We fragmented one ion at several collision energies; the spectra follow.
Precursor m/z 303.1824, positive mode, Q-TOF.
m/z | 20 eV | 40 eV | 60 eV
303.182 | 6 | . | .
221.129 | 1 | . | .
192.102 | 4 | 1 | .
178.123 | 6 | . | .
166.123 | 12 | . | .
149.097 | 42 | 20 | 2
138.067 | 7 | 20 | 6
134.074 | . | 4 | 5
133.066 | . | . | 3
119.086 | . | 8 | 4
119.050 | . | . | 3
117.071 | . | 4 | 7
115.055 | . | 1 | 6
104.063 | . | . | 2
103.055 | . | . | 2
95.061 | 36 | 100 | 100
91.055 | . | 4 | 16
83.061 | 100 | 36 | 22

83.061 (C4H7N2+) rules the low-energy spectrum, and 95.061 (C5H7N2+) rules the high-energy one.
Q: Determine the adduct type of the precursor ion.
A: [M+H]+
Q: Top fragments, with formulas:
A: 166.123 C10H16NO+; 149.097 C10H13O+; 138.067 C6H8N3O+; 95.061 C5H7N2+; 91.055 C7H7+; 83.061 C4H7N2+
Q: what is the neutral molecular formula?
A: C16H22N4O2
Q: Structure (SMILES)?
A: n1(C)cc(CNC(=O)NCCc2ccc(C)c(OC)c2)cn1
